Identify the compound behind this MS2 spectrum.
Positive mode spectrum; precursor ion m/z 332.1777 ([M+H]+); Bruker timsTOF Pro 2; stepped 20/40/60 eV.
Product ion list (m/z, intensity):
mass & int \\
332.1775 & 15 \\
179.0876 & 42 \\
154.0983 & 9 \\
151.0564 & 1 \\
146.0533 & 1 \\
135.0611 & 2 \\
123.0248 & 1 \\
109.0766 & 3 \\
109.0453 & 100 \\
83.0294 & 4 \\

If [M+H]+ is correct, the neutral compound is 332.1777 - 1.0073 = 331.1704 Da.
Formula: C18H22FN3O2, +2.5 ppm, RDBE 9 (one of 38 candidates at 10 ppm).
Assign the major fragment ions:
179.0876 C11H12FO+, loss of C7H11N3O
109.0453 C7H6F+, loss of C11H17N3O2; fluorobenzyl
Matched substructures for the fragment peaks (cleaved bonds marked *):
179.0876 *C(c1ccc(F)cc1)C1CCCO1
109.0453 *C(*)c1ccc(F)cc1
This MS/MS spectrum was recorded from Cc1cc(C)n(CC(=O)NC(c2ccc(F)cc2)C2CCCO2)n1, which has the formula C18H22FN3O2.
